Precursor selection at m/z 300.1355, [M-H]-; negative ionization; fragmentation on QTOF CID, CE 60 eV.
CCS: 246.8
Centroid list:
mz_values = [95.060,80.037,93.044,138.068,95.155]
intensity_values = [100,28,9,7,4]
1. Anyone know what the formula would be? C16H19N3O3
2. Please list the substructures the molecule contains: carboxylic acid, amide, benzene ring, pyrazole
3. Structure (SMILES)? n1cc(C(=O)NCC(C)(C(=O)O)c2ccccc2)c(C)n1C
